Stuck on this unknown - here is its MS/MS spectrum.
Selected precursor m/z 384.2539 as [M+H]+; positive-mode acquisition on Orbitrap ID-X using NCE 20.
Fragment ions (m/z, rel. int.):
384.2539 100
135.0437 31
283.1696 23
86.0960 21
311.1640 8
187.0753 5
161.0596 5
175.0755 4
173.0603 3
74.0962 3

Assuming [M+H]+, subtracting the adduct gives 384.2539 - 1.0073 = 383.2466 Da for the neutral.
5 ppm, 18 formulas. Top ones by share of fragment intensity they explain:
C16H35ClFN5O2 +0.8 ppm, 79%
C24H33NO3 +1.5 ppm, 100%
C19H34ClN5O +3.7 ppm, 100%
C18H34N5O2P +4.2 ppm, 92%
Parsimony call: C24H33NO3 (+1.5 ppm, RDBE 9) beats C19H34ClN5O, which covers the fragments equally but needs more heteroatom kinds.
Annotated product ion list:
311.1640 C20H23O3+, loss of C4H11N
283.1696 C19H23O2+, loss of C5H11NO
187.0753 C12H11O2+, loss of C12H23NO
175.0755 C11H11O2+, loss of C13H23NO
173.0603 C11H9O2+, loss of C13H25NO
161.0596 C10H9O2+, loss of C14H25NO
135.0437 C8H7O2+, loss of C16H27NO
86.0960 C5H12N+, loss of C19H22O3
Cleaved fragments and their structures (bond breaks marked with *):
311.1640 *C(=O)C=CC=CCCCCCCC=Cc1ccc2c(c1)OCO2
283.1696 *C=CC=CCCCCCCC=Cc1ccc2c(c1)OCO2
187.0753 *CCCC=Cc1ccc2c(c1)OCO2
175.0755 *CCC=Cc1ccc2c(c1)OCO2
This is guineensine (C24H33NO3): CC(C)CNC(=O)C=CC=CCCCCCCC=Cc1ccc2c(c1)OCO2
Class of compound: Benzodioxoles
Reported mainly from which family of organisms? Piperaceae
